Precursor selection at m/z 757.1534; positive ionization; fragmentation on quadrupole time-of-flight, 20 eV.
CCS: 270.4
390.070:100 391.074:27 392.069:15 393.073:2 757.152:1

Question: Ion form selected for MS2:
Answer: [2M+Na]+
Question: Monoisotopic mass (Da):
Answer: 367.0813
Question: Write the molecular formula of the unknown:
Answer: C19H17N3OS2
Question: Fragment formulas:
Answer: 390.070 C19H17N3NaOS2+
